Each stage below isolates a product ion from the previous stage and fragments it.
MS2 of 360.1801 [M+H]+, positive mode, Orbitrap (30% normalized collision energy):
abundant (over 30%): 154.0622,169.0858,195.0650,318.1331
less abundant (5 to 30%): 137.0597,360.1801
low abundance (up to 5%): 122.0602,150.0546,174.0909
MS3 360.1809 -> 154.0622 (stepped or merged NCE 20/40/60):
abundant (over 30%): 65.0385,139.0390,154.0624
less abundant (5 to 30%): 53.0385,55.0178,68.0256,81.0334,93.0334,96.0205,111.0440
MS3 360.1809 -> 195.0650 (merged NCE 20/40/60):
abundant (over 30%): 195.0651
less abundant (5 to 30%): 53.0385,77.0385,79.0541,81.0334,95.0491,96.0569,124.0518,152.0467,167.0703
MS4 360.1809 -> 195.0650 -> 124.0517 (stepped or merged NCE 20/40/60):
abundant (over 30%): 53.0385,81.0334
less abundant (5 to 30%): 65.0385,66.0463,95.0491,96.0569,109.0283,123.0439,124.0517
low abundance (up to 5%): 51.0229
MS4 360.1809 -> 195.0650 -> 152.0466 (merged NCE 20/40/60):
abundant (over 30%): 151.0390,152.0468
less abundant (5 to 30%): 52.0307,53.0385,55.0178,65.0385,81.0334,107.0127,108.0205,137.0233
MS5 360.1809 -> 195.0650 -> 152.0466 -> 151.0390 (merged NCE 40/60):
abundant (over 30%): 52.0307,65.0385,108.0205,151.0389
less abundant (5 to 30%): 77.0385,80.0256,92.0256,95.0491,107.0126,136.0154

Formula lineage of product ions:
C20H26NO5+ -(C12H16NO2)-> C8H10O3+
C20H26NO5+ -(C10H15NO)-> C10H11O4+ -(C3H3O2)-> C7H8O2+
C20H26NO5+ -(C10H15NO)-> C10H11O4+ -(C2H3O)-> C8H8O3+ -(H)-> C8H7O3+
Question: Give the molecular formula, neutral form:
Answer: C20H25NO5
Question: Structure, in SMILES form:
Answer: COc1cc(C(=O)Nc2cc(C)c(O)cc2C(C)C)cc(OC)c1OC
